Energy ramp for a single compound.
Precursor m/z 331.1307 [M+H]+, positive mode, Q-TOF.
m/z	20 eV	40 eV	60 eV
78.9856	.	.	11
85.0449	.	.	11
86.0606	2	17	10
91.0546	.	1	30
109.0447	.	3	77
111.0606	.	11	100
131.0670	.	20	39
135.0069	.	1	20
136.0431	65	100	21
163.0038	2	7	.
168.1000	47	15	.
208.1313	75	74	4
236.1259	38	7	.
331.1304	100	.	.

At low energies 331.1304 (C12H22F3N2O3S+) dominates the spectrum; 111.0606 (C7H8F+) does so at high energies.
1. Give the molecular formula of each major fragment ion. 236.1259 C11H17F3NO+; 208.1313 C10H17F3N+; 168.1000 C7H13F3N+; 136.0431 C4H10NO2S+; 131.0670 C7H9F2+; 111.0606 C7H8F+; 109.0447 C7H6F+; 86.0606 C4H8NO+
2. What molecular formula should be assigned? C12H21F3N2O3S
3. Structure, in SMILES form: CC(C)(NS(C)(=O)=O)C(=O)NC1CCC(C(F)(F)F)CC1
